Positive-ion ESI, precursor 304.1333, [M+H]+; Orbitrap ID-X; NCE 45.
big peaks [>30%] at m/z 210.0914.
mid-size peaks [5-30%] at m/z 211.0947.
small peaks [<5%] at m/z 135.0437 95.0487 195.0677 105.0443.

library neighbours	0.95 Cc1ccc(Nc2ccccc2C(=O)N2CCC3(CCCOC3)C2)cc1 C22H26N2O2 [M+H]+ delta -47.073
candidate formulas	C20H17NO2 (+0.3 ppm), C10H15F2N7O2 (+1.6 ppm), C15H20F3NS (-2.7 ppm), C10H23F2N3OS2 (+3.2 ppm); 19 CHNOPSFCl formulas within 5 ppm
formula	C20H17NO2
fragments	210.0914 C14H12NO+, 135.0437 C8H7O2+, 95.0487 C6H7O+
smiles	COc1ccc(C(=Nc2ccccc2)Oc2ccccc2)cc1
name	phenyl 4-methoxy-N-phenylbenzenecarboximidoate
